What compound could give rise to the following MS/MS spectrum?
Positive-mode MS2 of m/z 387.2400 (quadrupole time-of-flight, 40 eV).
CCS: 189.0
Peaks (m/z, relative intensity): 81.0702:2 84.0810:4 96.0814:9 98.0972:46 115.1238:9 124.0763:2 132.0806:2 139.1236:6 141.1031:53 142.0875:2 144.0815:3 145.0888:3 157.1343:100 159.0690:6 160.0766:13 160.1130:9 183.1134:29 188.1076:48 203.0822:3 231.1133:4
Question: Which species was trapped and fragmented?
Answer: [M+H]+
Question: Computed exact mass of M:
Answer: 386.2318
Question: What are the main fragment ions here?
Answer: 188.1076 C12H14NO+; 183.1134 C9H15N2O2+; 160.0766 C10H10NO+; 157.1343 C8H17N2O+; 141.1031 C7H13N2O+; 115.1238 C6H15N2+; 98.0972 C6H12N+; 96.0814 C6H10N+
Question: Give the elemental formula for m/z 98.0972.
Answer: C6H12N+
Question: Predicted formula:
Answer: C21H30N4O3
Question: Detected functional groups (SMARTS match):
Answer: amide; urea; benzene ring; indole; piperidine
Question: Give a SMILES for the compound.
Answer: CCOc1cccc2[nH]cc(CCNC(=O)N3CCCC(CNC(C)=O)C3)c12
